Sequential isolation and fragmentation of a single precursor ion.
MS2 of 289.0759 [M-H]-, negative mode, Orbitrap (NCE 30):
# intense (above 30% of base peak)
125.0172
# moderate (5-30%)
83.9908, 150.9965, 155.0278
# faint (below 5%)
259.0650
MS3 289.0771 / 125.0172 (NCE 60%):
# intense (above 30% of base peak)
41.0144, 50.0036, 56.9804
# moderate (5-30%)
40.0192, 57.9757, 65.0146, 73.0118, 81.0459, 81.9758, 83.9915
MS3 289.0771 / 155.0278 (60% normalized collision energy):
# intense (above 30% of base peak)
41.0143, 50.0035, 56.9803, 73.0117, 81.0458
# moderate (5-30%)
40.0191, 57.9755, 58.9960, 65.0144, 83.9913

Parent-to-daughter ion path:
C13H13N4O2S-, minus C8H8N2O2 gives C5H5N2S-
C13H13N4O2S-, minus C7H6N2O gives C6H7N2OS-
Anyone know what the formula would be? C13H14N4O2S. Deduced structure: O=C(NCc1cccnc1)Nc1nc2c(s1)COCC2.
